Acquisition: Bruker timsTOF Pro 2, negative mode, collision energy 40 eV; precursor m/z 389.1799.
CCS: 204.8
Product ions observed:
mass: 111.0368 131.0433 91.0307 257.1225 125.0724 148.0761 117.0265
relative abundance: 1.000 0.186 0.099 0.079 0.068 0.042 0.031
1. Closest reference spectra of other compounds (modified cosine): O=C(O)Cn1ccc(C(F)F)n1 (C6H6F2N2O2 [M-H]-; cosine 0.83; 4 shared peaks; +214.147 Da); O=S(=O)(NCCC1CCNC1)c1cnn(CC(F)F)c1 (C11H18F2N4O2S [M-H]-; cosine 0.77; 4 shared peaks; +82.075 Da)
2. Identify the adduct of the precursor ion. [M-H]-
3. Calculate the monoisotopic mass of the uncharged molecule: 390.1867
4. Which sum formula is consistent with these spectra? C20H24F2N4O2
5. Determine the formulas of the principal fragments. 257.1225 C11H15F2N4O-, 131.0433 C5H5F2N2-, 111.0368 C5H4FN2-
6. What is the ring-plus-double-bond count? 10
7. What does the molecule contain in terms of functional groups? amide; benzene ring; piperidine; pyrazole
8. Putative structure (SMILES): C(Cc1ccccc1)C(=O)N1CCC(NC(=O)Cn2ccc(C(F)F)n2)CC1
9. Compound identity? 2-[3-(difluoromethyl)-1H-pyrazol-1-yl]-N-[1-(3-phenylpropanoyl)piperidin-4-yl]acetamide
